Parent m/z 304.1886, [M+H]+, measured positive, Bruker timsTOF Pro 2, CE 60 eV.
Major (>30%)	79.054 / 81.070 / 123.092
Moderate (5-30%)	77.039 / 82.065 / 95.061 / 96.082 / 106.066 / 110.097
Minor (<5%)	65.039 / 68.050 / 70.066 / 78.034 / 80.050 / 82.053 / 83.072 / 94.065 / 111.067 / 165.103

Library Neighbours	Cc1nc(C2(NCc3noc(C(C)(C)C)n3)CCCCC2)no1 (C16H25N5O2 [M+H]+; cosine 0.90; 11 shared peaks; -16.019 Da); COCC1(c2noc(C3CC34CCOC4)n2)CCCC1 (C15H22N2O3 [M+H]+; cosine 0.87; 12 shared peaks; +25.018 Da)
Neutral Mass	303.1808
Formula	C14H21N7O
Smiles	C1CC1n1nnnc1CNC1(c2noc(C)n2)CCCCC1
